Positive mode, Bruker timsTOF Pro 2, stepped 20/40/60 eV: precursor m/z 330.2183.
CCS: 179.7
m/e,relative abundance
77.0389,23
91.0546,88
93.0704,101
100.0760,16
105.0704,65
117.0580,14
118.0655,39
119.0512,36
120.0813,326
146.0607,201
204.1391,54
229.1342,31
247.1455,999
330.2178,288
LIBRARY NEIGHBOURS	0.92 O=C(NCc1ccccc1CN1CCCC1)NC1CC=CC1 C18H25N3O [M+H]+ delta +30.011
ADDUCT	[M+H]+
NEUTRAL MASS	329.2103
FORMULA	C19H27N3O2
SMILES	O=C(NCc1ccccc1CN1CCCC1CO)NC1CC=CC1
